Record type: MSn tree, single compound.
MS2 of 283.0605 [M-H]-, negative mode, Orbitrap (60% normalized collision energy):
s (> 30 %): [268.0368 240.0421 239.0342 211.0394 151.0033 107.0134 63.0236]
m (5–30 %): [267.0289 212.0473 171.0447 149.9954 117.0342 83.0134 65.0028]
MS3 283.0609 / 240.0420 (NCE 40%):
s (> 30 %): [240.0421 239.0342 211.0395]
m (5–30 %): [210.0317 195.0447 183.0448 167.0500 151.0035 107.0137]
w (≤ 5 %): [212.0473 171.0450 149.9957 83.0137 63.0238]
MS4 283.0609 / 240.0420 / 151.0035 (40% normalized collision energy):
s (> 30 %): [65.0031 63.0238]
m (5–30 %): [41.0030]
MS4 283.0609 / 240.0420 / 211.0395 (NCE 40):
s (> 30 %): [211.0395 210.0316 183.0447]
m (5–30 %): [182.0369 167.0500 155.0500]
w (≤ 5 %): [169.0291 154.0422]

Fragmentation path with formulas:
C16H11O5-, minus C2H3O gives C14H8O4-, minus CHO gives C13H7O3-
Elemental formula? C16H12O5. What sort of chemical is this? Flavonoids / O-methylated flavonoids. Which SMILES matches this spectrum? COc1ccc(-c2cc(=O)c3c(O)cc(O)cc3o2)cc1. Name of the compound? acacetin.
